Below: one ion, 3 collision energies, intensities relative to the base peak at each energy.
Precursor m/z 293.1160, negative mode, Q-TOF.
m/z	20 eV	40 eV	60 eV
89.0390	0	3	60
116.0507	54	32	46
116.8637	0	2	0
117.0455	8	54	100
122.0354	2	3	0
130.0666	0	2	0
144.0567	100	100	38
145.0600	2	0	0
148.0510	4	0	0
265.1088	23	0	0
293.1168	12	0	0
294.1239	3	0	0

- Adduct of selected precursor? [M-H]-
- Assigned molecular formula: C15H14N6O
- Predicted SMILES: O=C(c1cc[nH]n1)N1CC(n2cc(-c3ccccc3)nn2)C1
- What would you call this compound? 4-phenyl-1-[1-(1H-pyrazole-3-carbonyl)azetidin-3-yl]-1H-1,2,3-triazole
